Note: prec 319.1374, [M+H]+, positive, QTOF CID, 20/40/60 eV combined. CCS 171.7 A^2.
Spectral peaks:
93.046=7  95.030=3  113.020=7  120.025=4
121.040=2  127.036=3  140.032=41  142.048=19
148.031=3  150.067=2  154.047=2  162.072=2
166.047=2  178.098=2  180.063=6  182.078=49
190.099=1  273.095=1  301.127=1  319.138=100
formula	C16H16F2N4O
groups	amide, aniline nitrogen, benzene ring, pyrrolidine, aryl fluoride
smiles	Cc1cnc(C(=O)NC2CCN(c3ccc(F)cc3F)C2)cn1
